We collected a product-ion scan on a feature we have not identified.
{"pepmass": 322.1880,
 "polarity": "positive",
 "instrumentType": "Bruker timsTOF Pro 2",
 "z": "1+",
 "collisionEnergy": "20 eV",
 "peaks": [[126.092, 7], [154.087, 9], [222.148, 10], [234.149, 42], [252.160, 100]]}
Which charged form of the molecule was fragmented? [M+H]+
Formula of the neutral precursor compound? C15H23N5O3
Best-matching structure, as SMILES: O=C(CC1(n2cnnn2)CCOCC1)N1CCC2CCC(O)C21
